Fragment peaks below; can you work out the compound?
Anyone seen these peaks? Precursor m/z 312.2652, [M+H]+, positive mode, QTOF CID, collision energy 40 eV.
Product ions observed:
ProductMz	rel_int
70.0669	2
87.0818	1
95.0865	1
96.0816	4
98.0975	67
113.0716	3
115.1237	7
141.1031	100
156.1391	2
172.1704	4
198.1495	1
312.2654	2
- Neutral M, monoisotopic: 311.2573
- What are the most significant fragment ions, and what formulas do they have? 172.1704 C10H22NO+; 141.1031 C7H13N2O+; 115.1237 C6H15N2+; 98.0975 C6H12N+; 96.0816 C6H10N+
- Assignment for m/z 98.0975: C6H12N+
- What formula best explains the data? C17H33N3O2
- Structure, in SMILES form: CN1CCC(NC(=O)NCC2CCCOC2C(C)(C)C)CC1
- Name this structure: 1-[(2-tert-butyloxan-3-yl)methyl]-3-(1-methylpiperidin-4-yl)urea
